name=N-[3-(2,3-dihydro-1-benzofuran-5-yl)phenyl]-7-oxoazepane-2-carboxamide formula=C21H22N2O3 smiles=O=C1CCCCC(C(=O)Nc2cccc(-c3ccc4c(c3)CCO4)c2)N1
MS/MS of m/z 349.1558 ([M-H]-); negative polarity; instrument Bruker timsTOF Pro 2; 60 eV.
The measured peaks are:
strong (>30%): 210.092 [C14H12NO-]
medium (5-30%): 209.085 [C14H11NO-] 119.050 [C8H7O-]
weak (<5%): 182.061 [C12H8NO-]
Collision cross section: 198.5
